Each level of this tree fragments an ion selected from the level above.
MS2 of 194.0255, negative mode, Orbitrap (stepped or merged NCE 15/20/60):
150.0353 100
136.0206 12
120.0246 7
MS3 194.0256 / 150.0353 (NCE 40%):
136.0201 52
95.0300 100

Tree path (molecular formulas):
C9H5FNO3-, minus CO2 gives C8H5FNO-
Which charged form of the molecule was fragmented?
[M-H]-
Top-ranked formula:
C9H6FNO3
Resolved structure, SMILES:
O=C(O)Cc1noc2ccc(F)cc12
